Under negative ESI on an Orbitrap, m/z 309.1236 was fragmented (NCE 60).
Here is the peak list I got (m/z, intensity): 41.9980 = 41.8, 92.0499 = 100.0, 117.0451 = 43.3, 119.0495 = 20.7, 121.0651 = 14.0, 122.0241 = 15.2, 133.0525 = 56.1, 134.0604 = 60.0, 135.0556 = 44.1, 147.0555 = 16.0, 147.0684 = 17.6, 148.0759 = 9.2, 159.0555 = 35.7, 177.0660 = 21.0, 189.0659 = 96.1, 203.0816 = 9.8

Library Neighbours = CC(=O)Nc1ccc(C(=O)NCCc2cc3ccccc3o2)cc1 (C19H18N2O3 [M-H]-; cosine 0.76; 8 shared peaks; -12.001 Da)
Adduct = [M-H]-
Formula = C18H18N2O3
Groups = amide; benzene ring
Smiles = CC(=O)Nc1ccc(C(=O)NCC2COc3ccccc32)cc1
Name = N-[(2,3-dihydro-1-benzofuran-3-yl)methyl]-4-acetamidobenzamide
